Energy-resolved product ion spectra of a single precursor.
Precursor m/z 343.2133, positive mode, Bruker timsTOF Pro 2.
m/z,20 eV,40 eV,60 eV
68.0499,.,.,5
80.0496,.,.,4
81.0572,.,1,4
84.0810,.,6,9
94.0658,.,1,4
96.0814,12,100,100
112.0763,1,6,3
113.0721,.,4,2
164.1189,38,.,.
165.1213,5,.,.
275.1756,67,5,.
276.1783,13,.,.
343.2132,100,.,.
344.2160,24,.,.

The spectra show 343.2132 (C19H27N4O2+) as the strongest signal at low energy, with 96.0814 (C6H10N+) taking its place at high energy.
1. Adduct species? [M+H]+
2. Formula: C19H26N4O2
3. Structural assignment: Cc1cccc(OCCNC(=O)CN2CCCC2Cn2cccn2)c1
